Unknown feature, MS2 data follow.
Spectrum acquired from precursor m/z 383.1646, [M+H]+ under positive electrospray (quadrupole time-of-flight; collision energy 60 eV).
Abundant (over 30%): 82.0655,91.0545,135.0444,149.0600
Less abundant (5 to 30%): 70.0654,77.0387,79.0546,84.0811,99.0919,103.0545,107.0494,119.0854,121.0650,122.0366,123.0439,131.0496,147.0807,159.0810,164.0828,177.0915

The [M+H]+ assignment implies a neutral mass of 383.1646 - 1.0073 = 382.1573 Da.
Elemental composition C18H26N2O5S (+2.8 ppm, RDBE 7), picked from 101 formulas within 10 ppm.
Product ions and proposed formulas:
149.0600 C9H9O2+, loss of C9H18N2O3S
135.0444 C8H7O2+, loss of C10H20N2O3S
91.0545 C7H7+, loss of C11H20N2O5S; benzyl/tropylium
84.0811 C5H10N+, loss of C13H17NO5S; tetrahydropyridinium (piperidine type)
82.0655 C5H8N+, loss of C13H19NO5S
Annotation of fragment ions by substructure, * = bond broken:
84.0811 *C1CCN(*)CC1
82.0655 *C1CCN(*)CC1
Pretty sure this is O=S(C)(=O)NC1CCN(C(=O)COc2cccc3c2OC(C)(C)C3)CC1 - formula checks out as C18H26N2O5S.
